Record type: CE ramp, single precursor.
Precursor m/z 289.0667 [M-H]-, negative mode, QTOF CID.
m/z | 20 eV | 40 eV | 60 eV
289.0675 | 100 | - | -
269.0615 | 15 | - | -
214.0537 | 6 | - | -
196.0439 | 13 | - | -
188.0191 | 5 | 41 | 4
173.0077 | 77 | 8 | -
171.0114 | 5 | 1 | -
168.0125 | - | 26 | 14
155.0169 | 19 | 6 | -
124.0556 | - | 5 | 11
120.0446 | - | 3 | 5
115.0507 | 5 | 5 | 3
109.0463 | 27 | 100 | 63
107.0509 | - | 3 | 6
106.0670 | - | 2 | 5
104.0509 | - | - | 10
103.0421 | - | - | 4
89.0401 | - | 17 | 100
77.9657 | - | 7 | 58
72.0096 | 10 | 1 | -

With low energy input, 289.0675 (C11H14FN2O4S-) is the prominent product ion; with high energy input, 89.0401 (C7H5-) is.
{"fragments": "269.0615 C11H13N2O4S-; 196.0439 C9H10NO2S-; 188.0191 C7H7FNO2S-; 173.0077 C7H6FO2S-; 168.0125 C7H6NO2S-; 155.0169 C7H7O2S-; 109.0463 C7H6F-; 89.0401 C7H5-", "formula": "C11H15FN2O4S", "smiles": "O=C(CNS(=O)(=O)c1ccc(C)cc1F)NCCO", "name": "2-(2-fluoro-4-methylbenzenesulfonamido)-N-(2-hydroxyethyl)acetamide"}
